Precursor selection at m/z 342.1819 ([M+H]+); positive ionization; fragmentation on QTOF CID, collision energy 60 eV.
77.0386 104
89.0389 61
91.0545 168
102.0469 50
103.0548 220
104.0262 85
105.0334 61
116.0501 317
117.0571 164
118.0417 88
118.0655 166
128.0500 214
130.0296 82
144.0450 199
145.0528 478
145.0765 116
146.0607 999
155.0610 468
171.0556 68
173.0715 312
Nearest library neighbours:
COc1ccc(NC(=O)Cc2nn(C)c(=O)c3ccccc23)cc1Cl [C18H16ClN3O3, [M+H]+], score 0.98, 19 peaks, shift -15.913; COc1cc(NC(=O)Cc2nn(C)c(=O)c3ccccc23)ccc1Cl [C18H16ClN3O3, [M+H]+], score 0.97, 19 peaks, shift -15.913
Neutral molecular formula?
C19H23N3O3
Best-matching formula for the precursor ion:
C19H24N3O3+
Which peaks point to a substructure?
77.0386 = phenyl
Output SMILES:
Cn1nc(CC(=O)N(CC2CCOC2)C2CC2)c2ccccc2c1=O
